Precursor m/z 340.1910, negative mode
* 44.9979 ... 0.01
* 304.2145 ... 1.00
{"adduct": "[M+Cl]-", "neutral_mass": "305.2216", "formula": "C16H27N5O", "precursor_ion": "C16H27ClN5O-", "fragments": "304.2145 C16H26N5O-", "smiles": "CC1CCCCC1CC(=O)N1CCCC(Cc2nn[nH]n2)C1", "instrument": "Orbitrap ID-X", "collision_energy": "NCE 15"}
